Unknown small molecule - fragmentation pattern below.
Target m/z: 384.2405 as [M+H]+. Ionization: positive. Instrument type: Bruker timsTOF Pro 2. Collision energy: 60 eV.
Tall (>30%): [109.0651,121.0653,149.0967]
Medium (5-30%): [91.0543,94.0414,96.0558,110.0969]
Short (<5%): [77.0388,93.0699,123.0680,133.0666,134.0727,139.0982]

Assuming [M+H]+, subtracting the adduct gives 384.2405 - 1.0073 = 383.2332 Da for the neutral.
formula_candidates=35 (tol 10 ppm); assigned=C21H29N5O2; error=+2.9 ppm; rdbe=10
How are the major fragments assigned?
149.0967 C10H13O+, loss of C11H17N5O
121.0653 C8H9O+, loss of C13H21N5O
110.0969 C7H12N+, loss of C14H18N4O2
109.0651 C7H9O+, loss of C14H21N5O
96.0558 C4H6N3+, loss of C17H24N2O2
94.0414 C4H4N3+, loss of C17H26N2O2
91.0543 C7H7+, loss of C14H23N5O2
Putative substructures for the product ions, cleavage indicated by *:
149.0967 *C(C)(C)c1ccc(OC)cc1
109.0651 *c1ccc(OC)cc1
96.0558 *c1nccc(N)n1
94.0414 *c1nccc(N)n1
Verdict: 1-(3-{[(4-aminopyrimidin-2-yl)methyl](methyl)amino}pyrrolidin-1-yl)-2-(4-methoxyphenyl)-2-methylpropan-1-one, formula C21H29N5O2, SMILES COc1ccc(C(C)(C)C(=O)N2CCC(N(C)Cc3nccc(N)n3)C2)cc1.
